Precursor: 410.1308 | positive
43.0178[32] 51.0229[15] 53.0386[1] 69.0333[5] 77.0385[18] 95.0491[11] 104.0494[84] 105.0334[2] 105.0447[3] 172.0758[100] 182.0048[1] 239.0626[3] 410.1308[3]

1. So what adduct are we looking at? [M+H]+
2. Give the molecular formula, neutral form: C22H17F2N3O3
3. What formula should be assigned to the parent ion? C22H18F2N3O3+
4. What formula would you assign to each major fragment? 239.0626 C11H9F2N2O2+, 172.0758 C11H10NO+, 77.0385 C6H5+
5. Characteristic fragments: 77.0385 = phenyl
6. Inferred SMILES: Cc1oc(-c2ccccc2)nc1Cn1c(=O)n(C2CC2)c(=O)c2cc(F)c(F)cc21
7. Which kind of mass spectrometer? Orbitrap ID-X, MSn scans merged into one pseudo-MS2
8. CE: NCE 20/30/40/60 merged
